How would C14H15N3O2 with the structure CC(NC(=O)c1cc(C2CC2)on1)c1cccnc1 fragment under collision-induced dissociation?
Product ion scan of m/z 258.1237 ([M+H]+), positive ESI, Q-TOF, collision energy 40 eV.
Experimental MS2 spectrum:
[106.0662,1000](C7H8N+)  [149.0718,788](C8H9N2O+)  [136.0401,160](C7H6NO2+)  [134.0482,146](C7H6N2O+)  [106.0535,142](C6H6N2+)  [78.0350,68](C5H4N+)  [121.0770,51](C7H9N2+)  [77.0397,39](C6H5+)
